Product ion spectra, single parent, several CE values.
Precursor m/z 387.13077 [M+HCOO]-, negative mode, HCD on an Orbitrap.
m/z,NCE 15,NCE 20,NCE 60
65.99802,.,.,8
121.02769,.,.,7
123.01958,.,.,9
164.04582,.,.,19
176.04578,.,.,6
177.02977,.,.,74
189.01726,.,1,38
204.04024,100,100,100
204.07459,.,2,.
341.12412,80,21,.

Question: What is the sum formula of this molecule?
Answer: C17H18N4O4
Question: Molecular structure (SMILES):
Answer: CCOc1ccc(NC(=O)Cn2c(C)nc3onc(C)c3c2=O)cc1
Question: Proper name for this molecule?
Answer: 2-{3,6-DIMETHYL-4-OXO-4H,5H-[1,2]OXAZOLO[5,4-D]PYRIMIDIN-5-YL}-N-(4-ETHOXYPHENYL)ACETAMIDE
